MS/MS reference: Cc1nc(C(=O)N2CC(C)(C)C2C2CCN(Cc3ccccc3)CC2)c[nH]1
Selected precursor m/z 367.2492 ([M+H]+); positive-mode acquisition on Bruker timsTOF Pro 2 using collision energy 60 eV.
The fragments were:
81.045/8[C4H5N2+] 91.055/63[C7H7+] 109.040/100[C5H5N2O+]
